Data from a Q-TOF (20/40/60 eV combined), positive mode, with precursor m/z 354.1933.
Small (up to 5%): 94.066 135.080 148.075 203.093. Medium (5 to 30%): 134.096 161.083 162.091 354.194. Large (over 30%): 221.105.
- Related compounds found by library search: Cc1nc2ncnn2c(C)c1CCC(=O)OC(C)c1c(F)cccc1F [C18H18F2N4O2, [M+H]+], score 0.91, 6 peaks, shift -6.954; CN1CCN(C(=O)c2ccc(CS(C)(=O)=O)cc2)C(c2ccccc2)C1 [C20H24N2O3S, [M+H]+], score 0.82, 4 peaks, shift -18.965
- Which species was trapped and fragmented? [M+H]+
- State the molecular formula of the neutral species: C19H23N5O2
- Which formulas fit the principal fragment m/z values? 221.105 C10H13N4O2+, 162.091 C10H12NO+, 161.083 C8H9N4+, 134.096 C9H12N+, 94.066 C6H8N+
- Anyone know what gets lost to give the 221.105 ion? C9H11N
- Compound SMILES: Cc1ccc(C(C)(C)OC(=O)CCc2c(C)nc3ncnn3c2C)cn1
